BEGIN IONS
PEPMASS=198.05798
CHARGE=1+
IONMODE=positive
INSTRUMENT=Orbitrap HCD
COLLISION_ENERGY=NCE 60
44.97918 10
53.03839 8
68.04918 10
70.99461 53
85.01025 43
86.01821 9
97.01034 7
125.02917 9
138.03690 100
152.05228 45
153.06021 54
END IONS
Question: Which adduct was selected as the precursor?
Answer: [M+H]+
Question: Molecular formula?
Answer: C9H11NO2S
Question: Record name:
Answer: 2-(2-cyclopropyl-4-methyl-1,3-thiazol-5-yl)acetic acid
Question: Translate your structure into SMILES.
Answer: Cc1nc(C2CC2)sc1CC(=O)O
